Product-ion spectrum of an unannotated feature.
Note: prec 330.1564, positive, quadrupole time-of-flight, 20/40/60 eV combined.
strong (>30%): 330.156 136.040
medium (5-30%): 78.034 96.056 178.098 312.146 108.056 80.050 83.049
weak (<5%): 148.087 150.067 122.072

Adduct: [M+H]+
Neutral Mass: 329.1488
Fragments: 136.040 C7H6NO2+, 96.056 C4H6N3+, 78.034 C5H4N+
Formula: C16H19N5O3
Groups: amide; methoxy; pyridine; pyrimidine
Smiles: COc1ncccc1C(=O)NC1CCOCC1Nc1ccncn1
